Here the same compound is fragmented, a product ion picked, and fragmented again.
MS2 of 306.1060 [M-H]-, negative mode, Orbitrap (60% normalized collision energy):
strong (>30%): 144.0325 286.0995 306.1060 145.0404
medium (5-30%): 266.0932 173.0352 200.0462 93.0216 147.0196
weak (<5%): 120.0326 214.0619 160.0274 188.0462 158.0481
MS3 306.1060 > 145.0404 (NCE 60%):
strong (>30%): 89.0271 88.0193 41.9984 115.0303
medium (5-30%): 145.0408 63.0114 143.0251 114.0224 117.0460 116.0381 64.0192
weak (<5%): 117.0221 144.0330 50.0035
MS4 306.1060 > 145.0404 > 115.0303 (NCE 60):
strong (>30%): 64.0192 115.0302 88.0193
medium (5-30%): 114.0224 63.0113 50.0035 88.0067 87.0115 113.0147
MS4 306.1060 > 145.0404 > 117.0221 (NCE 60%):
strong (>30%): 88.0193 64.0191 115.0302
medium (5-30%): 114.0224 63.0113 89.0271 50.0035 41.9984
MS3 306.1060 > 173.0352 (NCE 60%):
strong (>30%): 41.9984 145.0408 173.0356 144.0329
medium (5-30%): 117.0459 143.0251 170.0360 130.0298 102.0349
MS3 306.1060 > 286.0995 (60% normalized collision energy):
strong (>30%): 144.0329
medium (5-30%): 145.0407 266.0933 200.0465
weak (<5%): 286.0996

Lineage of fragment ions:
C15H14F2N3O2- -(C7H9F2NO)-> C8H5N2O- -(CH2O)-> C7H3N2-
C15H14F2N3O2- -(C7H9F2NO)-> C8H5N2O- -(CH2N)-> C7H3NO-
C15H14F2N3O2- -(C6H9F2N)-> C9H5N2O2-
C15H14F2N3O2- -(FH)-> C15H13FN3O2-
- Predicted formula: C15H15F2N3O2
- Structure, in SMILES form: FC(F)C1CCN(C(=O)c2ccc3c(=O)[nH]cnc3c2)CC1
